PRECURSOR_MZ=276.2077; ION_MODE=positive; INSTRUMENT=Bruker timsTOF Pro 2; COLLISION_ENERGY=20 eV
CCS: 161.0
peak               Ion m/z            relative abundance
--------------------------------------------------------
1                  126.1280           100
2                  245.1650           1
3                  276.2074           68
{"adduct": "[M+H]+", "formula": "C16H25N3O", "smiles": "CN1CCC(CCNCc2cccc(C(N)=O)c2)CC1", "name": "3-({[2-(1-methylpiperidin-4-yl)ethyl]amino}methyl)benzamide"}
